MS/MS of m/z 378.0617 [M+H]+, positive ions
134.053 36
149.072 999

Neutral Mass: 377.0539
Formula: C17H17BrFN3O
Fragments: 149.072 C8H9N2O+, 134.053 C9H7F+
Smiles: O=C(NC1CC1c1ccc(Br)c(F)c1)c1[nH]nc2c1CCCC2
Instrument: Bruker timsTOF Pro 2
Collision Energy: 40 eV
Ccs: 187.6
